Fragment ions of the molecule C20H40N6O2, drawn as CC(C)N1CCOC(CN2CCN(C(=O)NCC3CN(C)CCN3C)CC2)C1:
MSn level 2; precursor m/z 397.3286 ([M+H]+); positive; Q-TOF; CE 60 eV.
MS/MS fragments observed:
170.1293: 1000 | 112.1000: 450 | 84.0818: 231 | 125.1081: 224 | 113.0717: 200 | 82.0660: 153 | 127.1241: 141 | 142.1237: 140
